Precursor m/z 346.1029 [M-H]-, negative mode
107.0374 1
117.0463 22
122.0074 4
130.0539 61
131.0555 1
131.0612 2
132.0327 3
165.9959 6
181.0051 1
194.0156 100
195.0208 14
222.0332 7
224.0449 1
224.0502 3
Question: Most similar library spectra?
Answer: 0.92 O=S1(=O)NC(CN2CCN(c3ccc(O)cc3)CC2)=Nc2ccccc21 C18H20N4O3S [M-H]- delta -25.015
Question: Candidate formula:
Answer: C17H18FN3O2S
Question: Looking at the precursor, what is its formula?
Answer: C17H17FN3O2S-
Question: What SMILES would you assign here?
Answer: CN(CCc1ccc(F)cc1)CC1=Nc2ccccc2S(=O)(=O)N1
Question: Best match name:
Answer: 3-({[2-(4-fluorophenyl)ethyl](methyl)amino}methyl)-2H-1lambda6,2,4-benzothiadiazine-1,1-dione
Question: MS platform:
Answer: Bruker timsTOF Pro 2
Question: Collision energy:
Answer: 60 eV
Question: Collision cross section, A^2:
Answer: 179.4
